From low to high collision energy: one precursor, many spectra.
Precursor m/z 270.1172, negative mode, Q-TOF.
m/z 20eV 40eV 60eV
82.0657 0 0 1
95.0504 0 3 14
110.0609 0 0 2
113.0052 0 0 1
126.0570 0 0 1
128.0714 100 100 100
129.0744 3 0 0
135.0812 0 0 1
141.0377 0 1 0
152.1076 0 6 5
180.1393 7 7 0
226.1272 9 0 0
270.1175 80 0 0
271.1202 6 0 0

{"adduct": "[M-H]-", "fragments": "128.0714 C6H10NO2-, 95.0504 C6H7O-", "formula": "C13H21NO3S", "smiles": "O=C(CC1CCSCC1)N1CCCCC1C(=O)O", "name": "1-[2-(thian-4-yl)acetyl]piperidine-2-carboxylic acid"}
